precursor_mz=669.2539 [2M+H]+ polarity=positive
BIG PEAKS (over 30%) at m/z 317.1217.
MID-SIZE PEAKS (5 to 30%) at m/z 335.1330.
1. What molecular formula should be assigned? C16H16F2N4O2
2. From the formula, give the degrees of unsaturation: 10
3. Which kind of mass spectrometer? Bruker timsTOF Pro 2
4. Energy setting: 40 eV
5. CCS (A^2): 258.4
